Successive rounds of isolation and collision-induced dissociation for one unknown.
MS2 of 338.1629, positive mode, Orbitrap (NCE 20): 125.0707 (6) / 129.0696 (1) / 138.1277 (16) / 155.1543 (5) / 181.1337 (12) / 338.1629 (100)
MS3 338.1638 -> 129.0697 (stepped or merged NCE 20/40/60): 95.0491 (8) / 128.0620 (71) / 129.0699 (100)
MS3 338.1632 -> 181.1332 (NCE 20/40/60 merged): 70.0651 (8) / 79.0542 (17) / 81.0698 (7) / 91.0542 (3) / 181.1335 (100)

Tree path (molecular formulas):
C17H25ClN3O2+ -(C7H8ClNO)-> C10H17N2O+
Adduct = [M+H]+
Formula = C17H24ClN3O2
Smiles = COc1ccc(Cl)cc1NC(=O)NC1CC2CCCC(C1)N2C
